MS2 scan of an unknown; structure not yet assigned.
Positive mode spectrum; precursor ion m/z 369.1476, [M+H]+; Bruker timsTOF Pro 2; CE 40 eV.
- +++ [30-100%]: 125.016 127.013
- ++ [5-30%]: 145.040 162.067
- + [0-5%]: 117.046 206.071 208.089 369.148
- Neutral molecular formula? C20H21ClN4O
- Assigned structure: O=C(NC1CCN(Cc2ccc(Cl)cc2)CC1)c1ccc2nccn2c1
